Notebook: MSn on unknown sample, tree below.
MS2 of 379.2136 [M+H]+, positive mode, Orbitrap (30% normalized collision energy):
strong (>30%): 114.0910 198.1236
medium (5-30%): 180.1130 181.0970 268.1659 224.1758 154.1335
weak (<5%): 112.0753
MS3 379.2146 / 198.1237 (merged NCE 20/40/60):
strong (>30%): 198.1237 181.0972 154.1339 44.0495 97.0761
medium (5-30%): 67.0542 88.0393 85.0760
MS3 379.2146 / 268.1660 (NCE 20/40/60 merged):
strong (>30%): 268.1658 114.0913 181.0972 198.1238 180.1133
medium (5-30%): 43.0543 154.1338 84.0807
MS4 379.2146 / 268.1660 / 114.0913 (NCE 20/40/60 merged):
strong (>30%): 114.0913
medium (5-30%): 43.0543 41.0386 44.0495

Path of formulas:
C19H28FN4O3+, minus C10H12FNO gives C9H16N3O2+
C19H28FN4O3+, minus C6H6FN gives C13H22N3O3+, minus C7H10N2O2 gives C6H12NO+
Elemental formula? C19H27FN4O3. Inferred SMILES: CC(C)C(=O)NCCNC(=O)C1CCCN(C(=O)Nc2ccccc2F)C1.
